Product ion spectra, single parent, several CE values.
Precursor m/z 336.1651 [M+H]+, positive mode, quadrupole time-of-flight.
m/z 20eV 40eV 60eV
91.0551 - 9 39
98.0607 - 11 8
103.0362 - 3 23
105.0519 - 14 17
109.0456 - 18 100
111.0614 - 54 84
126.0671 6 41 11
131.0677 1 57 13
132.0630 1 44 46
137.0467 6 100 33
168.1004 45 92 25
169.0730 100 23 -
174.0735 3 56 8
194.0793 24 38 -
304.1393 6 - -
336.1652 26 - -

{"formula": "C13H20F3N5O2", "smiles": "C1CC(C(F)(F)F)C(C)N(C(=O)NCc2nnc(COC)[nH]2)C1", "name": "N-{[5-(methoxymethyl)-4H-1,2,4-triazol-3-yl]methyl}-2-methyl-3-(trifluoromethyl)piperidine-1-carboxamide"}
